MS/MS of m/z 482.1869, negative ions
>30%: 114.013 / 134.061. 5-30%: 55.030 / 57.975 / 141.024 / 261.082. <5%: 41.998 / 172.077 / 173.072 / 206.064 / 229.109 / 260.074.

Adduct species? [M+HCOO]-. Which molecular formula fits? C23H27N5O2S. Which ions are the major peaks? 261.082 C12H13N4OS-, 141.024 C4H5N4S-, 134.061 C8H8NO-, 114.013 C3H4N3S-, 57.975 CNS-, 41.998 CNO-. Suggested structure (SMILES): CCc1cccc(C)c1NC(=O)CSc1nnc(CNC(=O)c2cccc(C)c2)n1C. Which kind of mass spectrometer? Orbitrap ID-X. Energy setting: NCE 60%.
